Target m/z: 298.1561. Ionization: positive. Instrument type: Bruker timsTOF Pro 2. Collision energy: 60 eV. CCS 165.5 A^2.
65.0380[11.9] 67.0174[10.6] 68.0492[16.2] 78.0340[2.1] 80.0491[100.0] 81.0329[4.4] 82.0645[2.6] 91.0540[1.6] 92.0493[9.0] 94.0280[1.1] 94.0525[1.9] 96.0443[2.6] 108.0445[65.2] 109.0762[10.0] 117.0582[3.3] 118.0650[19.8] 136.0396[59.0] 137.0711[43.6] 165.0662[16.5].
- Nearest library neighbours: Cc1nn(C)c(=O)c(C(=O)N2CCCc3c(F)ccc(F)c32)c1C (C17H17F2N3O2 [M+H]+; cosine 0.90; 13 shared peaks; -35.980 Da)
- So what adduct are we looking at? [M+H]+
- Give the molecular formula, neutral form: C17H19N3O2
- Fragment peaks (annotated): 165.0662 C8H9N2O2+, 137.0711 C7H9N2O+, 136.0396 C7H6NO2+, 118.0650 C8H8N+, 108.0445 C6H6NO+
- Identify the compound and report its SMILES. Cc1nn(C)c(=O)c(C(=O)N2CC(C)c3ccccc32)c1C
